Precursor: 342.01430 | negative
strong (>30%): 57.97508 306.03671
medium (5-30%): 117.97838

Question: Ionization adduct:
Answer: [M+Cl]-
Question: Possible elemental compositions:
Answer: C13H13N3O2S2 (-0.1 ppm), C11H7F2N7S (-0.9 ppm), C7H16Cl2FN5OS (+4.0 ppm), C9H13ClF3NO5 (+4.8 ppm), C8H14ClF3N3O2P (-5.0 ppm); 36 CHNOPSFCl formulas within 5 ppm
Question: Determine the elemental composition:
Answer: C13H13N3O2S2
Question: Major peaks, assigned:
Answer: 306.03671 C13H12N3O2S2-, 117.97838 C3H4NS2-, 57.97508 CNS-
Question: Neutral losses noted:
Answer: ClH (hydrogen chloride) to 306.03671
Question: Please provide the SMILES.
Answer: O=c1[nH]c2ccccc2c(=O)n1CCSC1=NCCS1
Question: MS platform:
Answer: Orbitrap ID-X
Question: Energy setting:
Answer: merged NCE 15/20/60
